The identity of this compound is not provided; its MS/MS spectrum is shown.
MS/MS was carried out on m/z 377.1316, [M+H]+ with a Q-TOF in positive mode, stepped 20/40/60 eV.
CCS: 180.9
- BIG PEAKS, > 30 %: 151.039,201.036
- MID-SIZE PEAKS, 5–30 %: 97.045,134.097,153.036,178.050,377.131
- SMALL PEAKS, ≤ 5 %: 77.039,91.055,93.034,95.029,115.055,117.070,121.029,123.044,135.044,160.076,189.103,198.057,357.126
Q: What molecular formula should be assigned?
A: C19H18F2N2O4
Q: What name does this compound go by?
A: 3-({bicyclo[4.2.0]octa-1,3,5-trien-7-yl}methyl)-1-{[6-(difluoromethoxy)-1,3-dioxaindan-5-yl]methyl}urea
Q: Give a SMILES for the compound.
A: N(CC1Cc2ccccc21)C(=O)NCc1cc2c(cc1OC(F)F)OCO2
